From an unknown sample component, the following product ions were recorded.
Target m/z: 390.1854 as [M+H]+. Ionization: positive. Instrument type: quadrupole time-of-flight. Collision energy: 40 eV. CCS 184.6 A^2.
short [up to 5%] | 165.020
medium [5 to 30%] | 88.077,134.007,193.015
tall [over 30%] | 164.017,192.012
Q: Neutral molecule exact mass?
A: 389.1773
Q: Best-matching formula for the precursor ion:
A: C20H28N3O3S+
Q: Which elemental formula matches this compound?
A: C20H27N3O3S
Q: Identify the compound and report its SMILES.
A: C1CCCC(CNC(=O)Cn2ccc3sccc3c2=O)(N2CCOCC2)C1
